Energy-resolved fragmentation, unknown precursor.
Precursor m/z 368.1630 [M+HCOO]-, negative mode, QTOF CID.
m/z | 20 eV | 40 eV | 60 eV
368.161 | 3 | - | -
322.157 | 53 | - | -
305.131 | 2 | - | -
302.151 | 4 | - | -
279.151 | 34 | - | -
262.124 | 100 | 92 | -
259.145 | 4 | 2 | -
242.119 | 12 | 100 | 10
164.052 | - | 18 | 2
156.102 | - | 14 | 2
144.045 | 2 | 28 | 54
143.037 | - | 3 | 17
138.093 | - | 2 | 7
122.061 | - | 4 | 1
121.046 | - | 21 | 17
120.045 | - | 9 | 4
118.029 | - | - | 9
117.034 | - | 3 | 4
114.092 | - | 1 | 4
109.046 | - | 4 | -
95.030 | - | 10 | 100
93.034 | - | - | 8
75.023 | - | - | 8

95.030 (C6H4F-) becomes the base peak at high energy, while 262.124 (C15H17FNO2-) holds that role at low energy.
Fragments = 322.157 C16H21FN3O3-, 279.151 C15H20FN2O2-, 262.124 C15H17FNO2-, 242.119 C15H16NO2-, 164.052 C9H7FNO-, 156.102 C8H14NO2-, 144.045 C9H6NO-, 121.046 C8H6F-
Formula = C16H22FN3O3
Smiles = CC(NC(=O)CC(NC(N)=O)c1ccccc1F)C1CCCO1
